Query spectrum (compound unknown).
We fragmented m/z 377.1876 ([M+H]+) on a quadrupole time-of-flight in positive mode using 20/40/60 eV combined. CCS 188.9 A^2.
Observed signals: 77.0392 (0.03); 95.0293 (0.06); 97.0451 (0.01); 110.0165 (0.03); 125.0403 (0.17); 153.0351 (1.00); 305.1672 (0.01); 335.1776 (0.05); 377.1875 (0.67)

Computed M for [M+H]+: 377.1876 - 1.0073 = 376.1803
formula_candidates=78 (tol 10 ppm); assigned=C20H25FN2O4; error=+1.3 ppm; rdbe=9
Assign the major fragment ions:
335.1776 C18H24FN2O3+, loss of ketene (C2H2O)
153.0351 C8H6FO2+, loss of C12H20N2O2
125.0403 C7H6FO+, loss of C13H20N2O3
95.0293 C6H4F+, loss of C14H22N2O4
Identity: 1-[(3aR,6aS)-1'-(4-fluoro-3-methoxybenzoyl)-hexahydrospiro[furo[3,4-b]pyrrole-3,4'-piperidin]-1-yl]ethan-1-one, C20H25FN2O4, structure COc1cc(C(=O)N2CCC3(CC2)CN(C(C)=O)C2COCC23)ccc1F.
